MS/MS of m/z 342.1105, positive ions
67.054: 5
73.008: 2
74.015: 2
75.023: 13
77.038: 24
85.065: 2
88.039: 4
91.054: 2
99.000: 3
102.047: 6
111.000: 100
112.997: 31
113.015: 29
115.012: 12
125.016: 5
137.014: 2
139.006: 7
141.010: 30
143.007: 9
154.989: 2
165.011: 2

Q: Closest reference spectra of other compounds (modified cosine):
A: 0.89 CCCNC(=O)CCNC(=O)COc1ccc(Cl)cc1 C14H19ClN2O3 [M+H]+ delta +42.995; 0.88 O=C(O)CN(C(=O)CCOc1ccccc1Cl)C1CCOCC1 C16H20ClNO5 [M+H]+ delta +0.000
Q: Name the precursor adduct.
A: [M+H]+
Q: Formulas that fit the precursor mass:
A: C16H20ClNO5 (+0.7 ppm), C10H20F5N3S2 (+3.9 ppm), C20H17F2NS (-5.1 ppm), C14H25ClFNOS2 (-5.2 ppm), C15H21ClN3O2P (-8.1 ppm); 77 CHNOPSFCl formulas within 10 ppm
Q: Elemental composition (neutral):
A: C16H20ClNO5
Q: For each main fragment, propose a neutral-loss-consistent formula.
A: 141.010 C7H6ClO+, 113.015 C6H6Cl+, 111.000 C6H4Cl+
Q: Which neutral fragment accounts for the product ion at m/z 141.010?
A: C9H15NO4
Q: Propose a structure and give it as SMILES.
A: O=C(O)CN(C(=O)CCOc1ccc(Cl)cc1)C1CCOCC1
Q: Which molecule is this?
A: 2-[3-(4-chlorophenoxy)-N-(oxan-4-yl)propanamido]acetic acid
Q: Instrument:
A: Bruker timsTOF Pro 2
Q: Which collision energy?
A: 60 eV
Q: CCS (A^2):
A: 183.9
